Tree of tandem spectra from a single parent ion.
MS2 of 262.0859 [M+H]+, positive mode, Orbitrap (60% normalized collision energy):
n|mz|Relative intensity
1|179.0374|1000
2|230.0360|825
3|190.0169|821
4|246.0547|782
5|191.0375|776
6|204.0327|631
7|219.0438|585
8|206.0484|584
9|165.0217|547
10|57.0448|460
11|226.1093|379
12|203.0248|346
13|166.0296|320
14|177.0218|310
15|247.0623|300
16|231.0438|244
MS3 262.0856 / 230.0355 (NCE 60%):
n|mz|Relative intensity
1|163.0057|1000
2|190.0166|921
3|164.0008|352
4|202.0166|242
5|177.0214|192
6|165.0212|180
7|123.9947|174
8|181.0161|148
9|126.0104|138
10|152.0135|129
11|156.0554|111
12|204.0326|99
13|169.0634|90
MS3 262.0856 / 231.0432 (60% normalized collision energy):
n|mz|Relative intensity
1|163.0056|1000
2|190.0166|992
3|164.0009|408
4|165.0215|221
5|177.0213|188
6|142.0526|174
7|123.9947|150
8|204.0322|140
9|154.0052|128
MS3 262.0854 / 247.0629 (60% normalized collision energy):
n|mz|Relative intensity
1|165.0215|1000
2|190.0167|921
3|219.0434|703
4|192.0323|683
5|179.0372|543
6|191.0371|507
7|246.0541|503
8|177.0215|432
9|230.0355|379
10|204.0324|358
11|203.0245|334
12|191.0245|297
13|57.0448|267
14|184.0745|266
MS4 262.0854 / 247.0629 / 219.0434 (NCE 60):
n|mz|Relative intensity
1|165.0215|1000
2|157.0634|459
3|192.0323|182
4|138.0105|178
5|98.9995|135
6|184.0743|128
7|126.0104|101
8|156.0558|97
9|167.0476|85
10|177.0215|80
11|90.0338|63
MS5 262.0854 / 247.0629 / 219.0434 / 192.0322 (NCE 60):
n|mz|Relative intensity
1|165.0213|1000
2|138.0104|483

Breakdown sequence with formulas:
C12H13ClN5+, minus CH6N gives C11H7ClN4+
C12H13ClN5+, minus CH5N gives C11H8ClN4+
C12H13ClN5+, minus CH3 gives C11H10ClN5+, minus CH2N gives C10H8ClN4+, minus CHN gives C9H7ClN3+
1. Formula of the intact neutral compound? C12H12ClN5
2. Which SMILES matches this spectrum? Cn1ncc(-c2nc3cc(Cl)ccc3n2C)c1N
